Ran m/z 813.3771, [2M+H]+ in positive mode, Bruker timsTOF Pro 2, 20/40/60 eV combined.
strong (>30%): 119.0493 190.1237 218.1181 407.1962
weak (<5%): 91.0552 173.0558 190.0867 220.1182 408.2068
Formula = C22H25F3N2O2
Smiles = c1cccc(C)c1C(=O)NC(C(=O)NC(C)c1cccc(C(F)(F)F)c1)C(C)C
Name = 3-methyl-2-[(2-methylphenyl)formamido]-N-{1-[3-(trifluoromethyl)phenyl]ethyl}butanamide
